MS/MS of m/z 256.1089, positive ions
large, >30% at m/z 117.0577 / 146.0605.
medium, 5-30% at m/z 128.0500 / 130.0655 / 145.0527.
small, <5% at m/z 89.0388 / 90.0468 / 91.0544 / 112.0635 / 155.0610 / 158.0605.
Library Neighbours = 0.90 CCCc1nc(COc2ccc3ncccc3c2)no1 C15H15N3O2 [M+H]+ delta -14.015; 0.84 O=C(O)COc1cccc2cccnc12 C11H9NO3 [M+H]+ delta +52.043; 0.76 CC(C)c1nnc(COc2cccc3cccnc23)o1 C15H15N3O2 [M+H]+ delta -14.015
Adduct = [M+H]+
Formula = C14H13N3O2
Fragments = 158.0605 C10H8NO+; 146.0605 C9H8NO+; 145.0527 C9H7NO+; 130.0655 C9H8N+; 128.0500 C9H6N+; 117.0577 C8H7N+
Groups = benzene ring, pyridine
Smiles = o1c(CC)nnc1COc1cnc2ccccc2c1
Instrument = Bruker timsTOF Pro 2
Collision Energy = 40 eV
Ccs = 160.8
